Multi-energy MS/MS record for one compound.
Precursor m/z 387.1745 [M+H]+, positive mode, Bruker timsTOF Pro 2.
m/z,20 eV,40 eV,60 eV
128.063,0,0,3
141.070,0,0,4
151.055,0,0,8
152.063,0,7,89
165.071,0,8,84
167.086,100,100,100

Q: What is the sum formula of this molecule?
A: C21H26N2O3S
Q: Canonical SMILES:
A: O=S1(=O)CC(O)C(N2CCN(C(c3ccccc3)c3ccccc3)CC2)C1
